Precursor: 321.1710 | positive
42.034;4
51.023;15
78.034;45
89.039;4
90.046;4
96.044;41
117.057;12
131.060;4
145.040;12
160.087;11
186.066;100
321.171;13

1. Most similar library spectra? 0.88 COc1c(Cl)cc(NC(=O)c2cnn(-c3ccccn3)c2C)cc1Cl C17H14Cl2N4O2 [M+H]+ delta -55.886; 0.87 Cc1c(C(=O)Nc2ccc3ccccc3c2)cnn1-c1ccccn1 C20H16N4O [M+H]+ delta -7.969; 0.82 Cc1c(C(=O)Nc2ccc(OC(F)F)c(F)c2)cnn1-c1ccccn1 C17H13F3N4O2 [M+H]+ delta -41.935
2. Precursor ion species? [M+H]+
3. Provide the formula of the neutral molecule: C19H20N4O
4. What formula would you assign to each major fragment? 186.066 C10H8N3O+, 160.087 C9H10N3+, 117.057 C8H7N+, 78.034 C5H4N+
5. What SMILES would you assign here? Cc1cc(C)c(NC(=O)c2cnn(-c3ccccn3)c2C)c(C)c1
6. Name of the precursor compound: N-mesityl-5-methyl-1-(2-pyridinyl)-1H-pyrazole-4-carboxamide
7. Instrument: Orbitrap ID-X, MSn scans merged into one pseudo-MS2
8. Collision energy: NCE 20/40/45/60 merged
